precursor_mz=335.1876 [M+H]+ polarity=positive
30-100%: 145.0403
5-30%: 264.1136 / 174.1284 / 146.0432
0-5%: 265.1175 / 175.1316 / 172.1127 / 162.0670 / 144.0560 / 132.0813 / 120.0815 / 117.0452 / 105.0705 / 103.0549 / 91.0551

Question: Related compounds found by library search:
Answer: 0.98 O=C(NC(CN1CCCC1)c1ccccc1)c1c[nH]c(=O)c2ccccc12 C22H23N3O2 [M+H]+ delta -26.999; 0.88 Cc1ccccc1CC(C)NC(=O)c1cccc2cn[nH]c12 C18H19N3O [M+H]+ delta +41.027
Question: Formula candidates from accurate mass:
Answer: C20H22N4O (+2.9 ppm), C16H30O5S (-3.2 ppm), C15H22F4N4 (+6.8 ppm), C9H24F2N6O5 (+8.1 ppm); 31 CHNOPSFCl formulas within 10 ppm
Question: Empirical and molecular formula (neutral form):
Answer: C20H22N4O
Question: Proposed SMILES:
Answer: O=C(NC(CN1CCCC1)c1ccccc1)c1c[nH]c2ncccc12
Question: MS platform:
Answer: Bruker timsTOF Pro 2
Question: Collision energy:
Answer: 40 eV
Question: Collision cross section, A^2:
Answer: 185.9
